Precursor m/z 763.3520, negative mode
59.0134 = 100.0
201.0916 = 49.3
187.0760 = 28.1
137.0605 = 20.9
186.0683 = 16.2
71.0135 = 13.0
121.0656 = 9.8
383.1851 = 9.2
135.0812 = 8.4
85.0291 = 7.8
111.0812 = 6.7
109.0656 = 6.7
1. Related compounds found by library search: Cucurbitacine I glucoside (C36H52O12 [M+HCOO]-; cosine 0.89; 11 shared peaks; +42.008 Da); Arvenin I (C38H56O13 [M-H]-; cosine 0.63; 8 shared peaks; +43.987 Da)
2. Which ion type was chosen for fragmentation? [M+HCOO]-
3. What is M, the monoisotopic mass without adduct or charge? 718.3564
4. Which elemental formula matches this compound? C38H54O13
5. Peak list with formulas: 201.0916 C13H13O2-; 187.0760 C12H11O2-; 59.0134 C2H3O2-
6. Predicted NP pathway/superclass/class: Terpenoids > Triterpenoids > Cucurbitane triterpenoids
7. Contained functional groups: ester, ketone, alcohol, glycoside, steroid-type tetracycle
8. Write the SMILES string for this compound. CC(=O)OC(C)(C)C=CC(=O)C(C)(O)C1C(O)CC2(C)C3CC=C4C(C=C(OC5OC(CO)C(O)C(O)C5O)C(=O)C4(C)C)C3(C)C(=O)CC12C
9. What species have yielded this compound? Citrullus colocynthis, Citrullus lanatus
10. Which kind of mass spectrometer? Orbitrap ID-X
11. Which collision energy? 60% (normalized)
